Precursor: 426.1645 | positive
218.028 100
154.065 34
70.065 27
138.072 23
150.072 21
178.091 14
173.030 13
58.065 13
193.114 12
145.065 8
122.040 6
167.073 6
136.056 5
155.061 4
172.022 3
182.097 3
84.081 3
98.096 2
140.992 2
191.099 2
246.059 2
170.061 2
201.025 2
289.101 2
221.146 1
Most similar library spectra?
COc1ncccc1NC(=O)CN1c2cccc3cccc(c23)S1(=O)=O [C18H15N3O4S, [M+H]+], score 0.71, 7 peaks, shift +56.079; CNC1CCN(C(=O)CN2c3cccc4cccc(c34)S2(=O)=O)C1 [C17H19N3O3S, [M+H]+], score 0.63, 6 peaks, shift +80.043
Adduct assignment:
[M+H]+
Neutral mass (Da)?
425.1573
Which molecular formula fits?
C23H24FN3O2S
So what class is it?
Benzenoids > Naphthalenes > Naphthalene sulfonic acids and derivatives
Identify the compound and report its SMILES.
O=S1(=O)c2cccc3cccc(c23)N1CCCN1CCN(c2ccc(F)cc2)CC1
Identify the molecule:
Fananserin
Which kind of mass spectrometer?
Orbitrap ID-X
Which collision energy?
NCE 60
